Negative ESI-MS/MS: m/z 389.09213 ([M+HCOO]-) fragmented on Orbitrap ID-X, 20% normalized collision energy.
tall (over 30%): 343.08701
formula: C16H16N4O3S
smiles: CN1C(=O)NC2(CCN(C(=O)c3ccc4ncsc4c3)CC2)C1=O
